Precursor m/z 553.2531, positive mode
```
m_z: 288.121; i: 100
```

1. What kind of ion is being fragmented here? [2M+Na]+
2. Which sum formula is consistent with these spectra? C14H19NO4
3. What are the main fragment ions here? 288.121 C14H19NNaO4+
4. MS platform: Bruker timsTOF Pro 2
5. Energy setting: 20 eV
6. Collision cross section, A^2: 282.4
